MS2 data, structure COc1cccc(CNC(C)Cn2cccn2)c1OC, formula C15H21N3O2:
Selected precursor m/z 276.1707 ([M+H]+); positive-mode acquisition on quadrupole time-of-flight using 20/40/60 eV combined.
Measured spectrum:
65.039:2
77.039:4
78.046:2
91.054:29
116.050:6
121.065:3
123.081:2
135.045:43
136.052:100
151.076:69
199.123:6
208.134:2
276.171:8
Collision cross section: 161.5
